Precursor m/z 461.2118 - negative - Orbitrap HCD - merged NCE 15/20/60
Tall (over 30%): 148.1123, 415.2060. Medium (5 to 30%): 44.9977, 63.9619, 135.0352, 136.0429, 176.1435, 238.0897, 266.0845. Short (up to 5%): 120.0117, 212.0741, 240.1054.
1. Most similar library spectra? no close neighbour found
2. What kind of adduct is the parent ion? [M+HCOO]-
3. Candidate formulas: C23H32N2O3S (+0.6 ppm), C23H29F5O (-0.6 ppm), C12H29FN8O7 (-1.7 ppm), C21H34FO5P (+1.9 ppm), C17H33N6O2PS (+3.0 ppm); 52 CHNOPSFCl formulas within 5 ppm
4. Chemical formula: C23H32N2O3S
5. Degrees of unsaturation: 9
6. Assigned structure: CCc1cccc(CC)c1NC(=O)CCc1ccc(S(=O)(=O)NC(C)(C)C)cc1
7. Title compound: 3-{4-[(tert-butylamino)sulfonyl]phenyl}-N-(2,6-diethylphenyl)propanamide
